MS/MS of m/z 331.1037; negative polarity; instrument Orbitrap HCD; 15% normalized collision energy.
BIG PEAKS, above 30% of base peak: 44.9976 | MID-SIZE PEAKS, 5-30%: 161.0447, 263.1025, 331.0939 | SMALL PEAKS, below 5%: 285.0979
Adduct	[M+HCOO]-
Candidate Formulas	C8H15N8O2P (-0.2 ppm), C13H18O7 (+0.9 ppm), C10H18F3N2O2P (-1.1 ppm), C13H22Cl2F2 (-4.1 ppm); 17 CHNOPSFCl formulas within 5 ppm
Formula	C13H18O7
Fragments	44.9976 CHO2-
Np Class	Shikimates and Phenylpropanoids / Phenylpropanoids (C6-C3) / Cinnamic acids and derivatives
Smiles	COc1ccc(OC2OC(CO)C(O)C(O)C2O)cc1
Name	Methylarbutin
